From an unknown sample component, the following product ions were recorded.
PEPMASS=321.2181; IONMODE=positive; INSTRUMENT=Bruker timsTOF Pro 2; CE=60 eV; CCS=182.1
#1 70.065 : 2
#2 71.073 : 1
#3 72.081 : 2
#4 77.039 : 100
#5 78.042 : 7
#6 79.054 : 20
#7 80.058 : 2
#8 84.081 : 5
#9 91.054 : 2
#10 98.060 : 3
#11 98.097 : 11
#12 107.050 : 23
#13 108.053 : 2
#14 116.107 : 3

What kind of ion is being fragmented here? [M+H]+. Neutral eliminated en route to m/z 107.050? C11H22N2O2. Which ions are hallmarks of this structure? 77.039 = phenyl. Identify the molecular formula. C18H28N2O3. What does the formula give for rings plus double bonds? 6. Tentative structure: C1C(C)OC(C)CN1C(C)(C)CNC(=O)COc1ccccc1.
